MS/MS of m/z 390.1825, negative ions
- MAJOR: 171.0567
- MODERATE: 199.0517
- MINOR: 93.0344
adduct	[M-H]-
neutral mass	391.1896
formula	C23H25N3O3
fragments	199.0517 C11H7N2O2-, 171.0567 C10H7N2O-, 93.0344 C6H5O-
groups	amide, benzene ring, piperidine, pyrimidine
smiles	O=C(CCc1nc2ccccc2c(=O)[nH]1)N1CCC(COc2ccccc2)CC1
instrument	Orbitrap ID-X
collision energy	60% (normalized)
